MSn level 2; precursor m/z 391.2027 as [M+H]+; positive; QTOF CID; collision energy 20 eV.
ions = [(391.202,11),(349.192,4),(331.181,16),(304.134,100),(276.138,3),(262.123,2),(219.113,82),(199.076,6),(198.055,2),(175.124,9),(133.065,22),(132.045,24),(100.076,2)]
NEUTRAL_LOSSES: C2H2O (ketene) to 349.192. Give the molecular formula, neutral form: C24H26N2O3. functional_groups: amide; benzene ring; furan. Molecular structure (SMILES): c1cc(-c2ccc(CC)cc2)oc1C(=O)Nc1ccccc1CN(CC)C(C)=O.
